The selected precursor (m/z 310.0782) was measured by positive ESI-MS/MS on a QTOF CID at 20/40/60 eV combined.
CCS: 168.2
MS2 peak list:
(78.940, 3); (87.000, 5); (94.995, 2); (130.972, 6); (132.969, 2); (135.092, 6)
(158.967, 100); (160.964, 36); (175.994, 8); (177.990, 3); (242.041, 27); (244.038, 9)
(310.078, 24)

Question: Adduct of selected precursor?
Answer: [M+H]+
Question: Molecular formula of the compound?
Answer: C14H16ClN3OS
Question: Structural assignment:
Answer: Cc1csc(C(=O)NC2CC(Cn3cccn3)C2)c1Cl
